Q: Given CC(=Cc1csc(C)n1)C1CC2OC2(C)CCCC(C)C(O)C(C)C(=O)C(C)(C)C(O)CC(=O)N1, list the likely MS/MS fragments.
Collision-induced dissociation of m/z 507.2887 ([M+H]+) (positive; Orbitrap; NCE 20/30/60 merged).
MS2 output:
[
67.054,32;
69.070,32;
81.070,43;
88.039,26;
107.085,33;
109.101,40;
111.080,25;
112.076,24;
114.091,24;
125.042,26;
126.037,66 C6H8NS+;
152.053,25;
164.053,42;
166.069,100;
167.064,50;
178.069,28;
237.070,37;
302.158,24;
320.169,45;
507.290,26 C27H43N2O5S+
]
